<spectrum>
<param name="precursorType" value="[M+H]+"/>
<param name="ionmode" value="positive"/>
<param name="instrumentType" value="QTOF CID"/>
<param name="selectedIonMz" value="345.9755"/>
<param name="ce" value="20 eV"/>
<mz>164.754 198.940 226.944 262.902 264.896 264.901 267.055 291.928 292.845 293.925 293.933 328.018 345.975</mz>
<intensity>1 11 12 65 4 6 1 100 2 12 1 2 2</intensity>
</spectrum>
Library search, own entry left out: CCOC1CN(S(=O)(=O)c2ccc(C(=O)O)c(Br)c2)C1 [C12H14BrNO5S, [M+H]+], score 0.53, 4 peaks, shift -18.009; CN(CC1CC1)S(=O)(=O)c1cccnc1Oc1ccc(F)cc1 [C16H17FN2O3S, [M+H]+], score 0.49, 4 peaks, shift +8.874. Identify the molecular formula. C12H12BrNO4S. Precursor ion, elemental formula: C12H13BrNO4S+. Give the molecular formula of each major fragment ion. 291.928 C8H7BrNO4S+, 262.902 C7H4BrO4S+, 198.940 C7H4BrO2+. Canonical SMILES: O=C(O)c1ccc(S(=O)(=O)N2CC=CCC2)cc1Br.
